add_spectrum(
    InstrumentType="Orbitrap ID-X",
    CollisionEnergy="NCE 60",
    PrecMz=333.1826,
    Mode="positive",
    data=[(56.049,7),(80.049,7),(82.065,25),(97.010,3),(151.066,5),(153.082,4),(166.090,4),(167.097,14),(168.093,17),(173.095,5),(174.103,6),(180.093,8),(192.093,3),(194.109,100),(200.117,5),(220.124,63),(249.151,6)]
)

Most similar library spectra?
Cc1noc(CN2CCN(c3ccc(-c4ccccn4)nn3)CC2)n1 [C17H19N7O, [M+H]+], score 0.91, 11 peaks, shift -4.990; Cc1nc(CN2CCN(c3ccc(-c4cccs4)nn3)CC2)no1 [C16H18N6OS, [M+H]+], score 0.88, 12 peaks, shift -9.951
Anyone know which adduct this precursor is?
[M+H]+
Monoisotopic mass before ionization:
332.1761
MolecularFormula:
C16H21FN6O
Key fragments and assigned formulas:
220.124 C12H15FN3+; 194.109 C10H13FN3+; 180.093 C9H11FN3+; 168.093 C8H11FN3+; 82.065 C5H8N+
Anyone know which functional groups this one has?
tertiary amine, piperazine, pyrimidine, aryl fluoride
2D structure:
Cc1nnc(CN2CCN(c3nc(C4CC4)nc(C)c3F)CC2)o1
